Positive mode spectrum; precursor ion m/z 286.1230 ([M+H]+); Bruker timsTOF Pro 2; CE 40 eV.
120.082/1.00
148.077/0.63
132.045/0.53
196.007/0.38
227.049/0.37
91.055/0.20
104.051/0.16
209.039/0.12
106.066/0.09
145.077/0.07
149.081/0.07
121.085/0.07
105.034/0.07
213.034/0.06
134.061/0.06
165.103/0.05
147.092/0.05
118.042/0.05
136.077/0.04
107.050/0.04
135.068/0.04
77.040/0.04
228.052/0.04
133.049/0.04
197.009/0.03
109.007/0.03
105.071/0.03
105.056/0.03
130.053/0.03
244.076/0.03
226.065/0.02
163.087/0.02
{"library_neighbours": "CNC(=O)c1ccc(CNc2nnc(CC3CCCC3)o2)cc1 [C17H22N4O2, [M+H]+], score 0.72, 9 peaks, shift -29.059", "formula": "C12H19N3O3S", "fragments": "227.049 C9H11N2O3S+; 196.007 C8H6NO3S+; 148.077 C9H10NO+; 132.045 C8H6NO+; 120.082 C8H10N+", "diagnostic_ions": "105.034 = benzoyl; 91.055 = benzyl/tropylium", "smiles": "CC(C)N(C)C(=O)c1ccc(CNS(N)(=O)=O)cc1"}
